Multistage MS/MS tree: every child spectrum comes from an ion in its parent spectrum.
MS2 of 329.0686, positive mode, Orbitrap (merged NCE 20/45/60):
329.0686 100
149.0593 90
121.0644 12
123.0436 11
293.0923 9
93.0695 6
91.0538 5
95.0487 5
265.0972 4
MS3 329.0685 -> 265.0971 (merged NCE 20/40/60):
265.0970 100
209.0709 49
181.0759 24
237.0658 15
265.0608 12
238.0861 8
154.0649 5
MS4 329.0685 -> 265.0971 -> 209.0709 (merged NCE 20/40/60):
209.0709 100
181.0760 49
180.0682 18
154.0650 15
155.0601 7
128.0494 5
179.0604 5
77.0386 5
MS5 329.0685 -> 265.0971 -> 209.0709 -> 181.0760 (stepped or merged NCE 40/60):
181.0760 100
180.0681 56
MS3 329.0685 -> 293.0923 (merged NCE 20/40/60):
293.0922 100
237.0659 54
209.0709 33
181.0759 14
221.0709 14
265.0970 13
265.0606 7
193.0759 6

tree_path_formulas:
C17H14ClN2O3+ -(CHClO)-> C16H13N2O2+ -(C3H4O)-> C13H9N2O+ -(CO)-> C12H9N2+
C17H14ClN2O3+ -(ClH)-> C17H13N2O3+
Adduct: [M+H]+
Formula: C17H13ClN2O3
Smiles: O=C(Cn1c(Cl)nc2ccccc21)c1ccc2c(c1)OCCO2
